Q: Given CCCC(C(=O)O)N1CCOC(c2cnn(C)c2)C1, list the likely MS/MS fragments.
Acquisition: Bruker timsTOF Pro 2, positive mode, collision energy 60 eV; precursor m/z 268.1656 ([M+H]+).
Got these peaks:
80.050|0.47; 81.045|0.10; 82.066|0.10; 92.050|0.13; 93.046|0.11; 94.054|0.09; 95.061|0.66; 96.069|0.09; 105.046|0.23; 107.062|1.00; 109.077|0.70; 119.062|0.18; 120.056|0.36; 121.064|0.28; 134.072|0.14; 136.087|0.45
